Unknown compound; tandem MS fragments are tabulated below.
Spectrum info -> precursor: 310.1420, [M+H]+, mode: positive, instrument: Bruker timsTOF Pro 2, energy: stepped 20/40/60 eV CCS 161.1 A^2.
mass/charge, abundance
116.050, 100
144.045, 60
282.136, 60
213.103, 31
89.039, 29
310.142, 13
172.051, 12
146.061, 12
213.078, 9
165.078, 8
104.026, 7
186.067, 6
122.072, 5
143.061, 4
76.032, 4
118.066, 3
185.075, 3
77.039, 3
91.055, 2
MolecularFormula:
C15H15N7O
Structure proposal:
O=C(c1ccccc1-n1ccnn1)N1CCC(n2cncn2)C1
Name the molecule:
1-{1-[2-(1H-1,2,3-triazol-1-yl)benzoyl]pyrrolidin-3-yl}-1H-1,2,4-triazole
